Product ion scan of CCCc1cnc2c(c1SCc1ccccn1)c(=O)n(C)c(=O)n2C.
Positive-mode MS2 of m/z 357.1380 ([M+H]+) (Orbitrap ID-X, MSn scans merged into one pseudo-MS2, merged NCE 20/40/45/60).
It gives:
{"mz_values": [51.0229,65.0385,66.0463,67.0416,78.0338,92.0494,93.0572,96.0444,110.0600,264.0802,339.1272,357.1377],
 "intensity_values": [7,12,18,5,4,10,96,8,12,6,4,100]}
